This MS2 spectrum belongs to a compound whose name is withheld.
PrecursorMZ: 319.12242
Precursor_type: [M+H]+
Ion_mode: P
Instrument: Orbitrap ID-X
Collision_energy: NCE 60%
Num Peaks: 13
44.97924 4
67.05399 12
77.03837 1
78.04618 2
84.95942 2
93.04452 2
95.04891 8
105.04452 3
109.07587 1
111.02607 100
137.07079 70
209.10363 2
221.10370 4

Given [M+H]+, one obtains M = 319.12242 - 1.0073 = 318.1151 Da.
Against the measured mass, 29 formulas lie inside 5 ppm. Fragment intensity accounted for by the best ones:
C15H18N4O2S +0.3 ppm, 99%
C12H19FN4O3S -3.3 ppm, 99%
C13H23N2O3PS -4.9 ppm, 99%
Rather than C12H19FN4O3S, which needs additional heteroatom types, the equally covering C15H18N4O2S is selected (+0.3 ppm, RDBE 9).
Taking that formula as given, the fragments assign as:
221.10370 C10H13N4O2+, loss of C5H6S
111.02607 C6H7S+, loss of C9H12N4O2
105.04452 C6H5N2+, loss of C9H14N2O2S
Structural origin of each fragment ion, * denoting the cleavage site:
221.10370 *CNC(=O)c1cc(N2CCOCC2)ncn1
111.02607 *CCc1cccs1
Everything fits O=C(NCCc1cccs1)c1cc(N2CCOCC2)ncn1, a C15H18N4O2S molecule.
